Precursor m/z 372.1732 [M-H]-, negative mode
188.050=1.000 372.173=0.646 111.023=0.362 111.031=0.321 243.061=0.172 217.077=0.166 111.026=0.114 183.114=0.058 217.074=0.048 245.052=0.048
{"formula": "C20H24FN3O3", "smiles": "C(NC(=O)NC1CCOC(C)(C)C1)c1ccc(Oc2ccc(F)cc2)nc1", "instrument": "Bruker timsTOF Pro 2", "collision_energy": "20/40/60 eV combined", "ccs": "202.4"}
